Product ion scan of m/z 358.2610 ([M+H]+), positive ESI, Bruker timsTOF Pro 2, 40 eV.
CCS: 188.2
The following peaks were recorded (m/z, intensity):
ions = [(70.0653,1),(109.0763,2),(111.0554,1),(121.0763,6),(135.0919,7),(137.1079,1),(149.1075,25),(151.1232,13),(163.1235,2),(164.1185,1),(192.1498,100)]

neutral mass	357.2529
precursor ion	C20H32N5O+
fragments	192.1498 C11H18N3+, 151.1232 C9H15N2+, 149.1075 C9H13N2+, 135.0919 C8H11N2+, 121.0763 C7H9N2+
formula	C20H31N5O
rdbe	8
groups	tertiary amine, piperidine, pyrazole
smiles	CCn1nccc1C1CCN(CC2CCCOC2c2cnn(C)c2)CC1
